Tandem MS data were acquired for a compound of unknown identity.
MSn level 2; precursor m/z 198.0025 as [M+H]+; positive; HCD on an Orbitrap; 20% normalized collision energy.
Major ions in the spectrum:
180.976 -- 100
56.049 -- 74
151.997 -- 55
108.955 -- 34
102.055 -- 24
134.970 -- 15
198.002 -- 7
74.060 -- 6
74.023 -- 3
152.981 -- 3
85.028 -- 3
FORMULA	C5H11NO2Se
SMILES	C[Se]CCC(N)C(=O)O
NAME	L-selenomethionine
